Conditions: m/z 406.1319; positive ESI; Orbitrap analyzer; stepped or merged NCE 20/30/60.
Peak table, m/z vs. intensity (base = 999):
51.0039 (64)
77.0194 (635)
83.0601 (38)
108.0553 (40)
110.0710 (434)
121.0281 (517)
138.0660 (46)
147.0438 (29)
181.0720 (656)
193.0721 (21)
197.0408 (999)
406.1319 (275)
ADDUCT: [M+H]+
NEUTRAL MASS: 405.1249
CANDIDATE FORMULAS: C18H17F2N5O4 (-0.6 ppm), C14H29Cl2N3O4S (-2.4 ppm), C11H23ClF2N7O3P (-2.6 ppm), C17H20F4N3O2P (+4.2 ppm); 75 CHNOPSFCl formulas within 5 ppm
FORMULA: C18H17F2N5O4
FRAGMENTS: 197.0408 C10H7F2O2+, 181.0720 C7H9N4O2+, 121.0281 C7H5O2+, 110.0710 C5H8N3+, 77.0194 C3H3F2+
SMILES: Cn1ccnc1C1(CNC(=O)c2ccc(OC3CC3(F)F)cc2)NC(=O)NC1=O
